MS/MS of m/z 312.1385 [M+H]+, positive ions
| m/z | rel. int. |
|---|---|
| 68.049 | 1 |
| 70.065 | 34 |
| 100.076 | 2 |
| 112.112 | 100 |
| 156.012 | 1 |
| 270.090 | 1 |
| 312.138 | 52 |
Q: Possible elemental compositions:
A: C22H17NO (+0.7 ppm), C11H19F6NO2 (-2.5 ppm), C14H21N3O3S (+2.8 ppm), C17H17F4N (+4.9 ppm), C10H21N3O8 (-5.3 ppm); 33 CHNOPSFCl formulas within 10 ppm
Q: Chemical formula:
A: C14H21N3O3S
Q: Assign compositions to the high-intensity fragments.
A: 112.112 C7H14N+, 70.065 C4H8N+
Q: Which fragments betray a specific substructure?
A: 70.065 = pyrrolinium (proline/pyrrolidine immonium)
Q: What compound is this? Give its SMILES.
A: Cc1nc(CNC(=O)C2CCCN2C(C)C)sc1C(=O)O
Q: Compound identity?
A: 4-methyl-2-({[1-(propan-2-yl)pyrrolidin-2-yl]formamido}methyl)-1,3-thiazole-5-carboxylic acid
Q: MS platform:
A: Bruker timsTOF Pro 2
Q: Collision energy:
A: stepped 20/40/60 eV
Q: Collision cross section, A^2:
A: 177.2
